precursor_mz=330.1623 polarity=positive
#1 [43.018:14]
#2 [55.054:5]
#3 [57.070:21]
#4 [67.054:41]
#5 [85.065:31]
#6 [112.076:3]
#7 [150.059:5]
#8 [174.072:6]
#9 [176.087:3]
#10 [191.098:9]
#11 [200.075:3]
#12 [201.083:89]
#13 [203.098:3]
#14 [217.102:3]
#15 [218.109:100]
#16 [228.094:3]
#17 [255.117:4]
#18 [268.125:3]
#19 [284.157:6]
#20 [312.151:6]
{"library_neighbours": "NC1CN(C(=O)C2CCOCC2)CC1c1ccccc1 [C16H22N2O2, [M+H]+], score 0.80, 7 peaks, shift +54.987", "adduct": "[M+H]+", "formula": "C18H20FN3O2", "fragments": "312.151 C18H19FN3O+; 284.157 C17H19FN3+; 218.109 C12H13FN3+; 201.083 C12H10FN2+; 85.065 C5H9O+; 67.054 C5H7+; 57.070 C4H9+; 43.018 C2H3O+", "neutral_losses": "H2O (water) to 312.151", "smiles": "C1CC(C(=O)Nc2nn(-c3ccc(F)cc3)c3c2CCC3)CCO1", "instrument": "Orbitrap ID-X", "collision_energy": "45% (normalized)"}
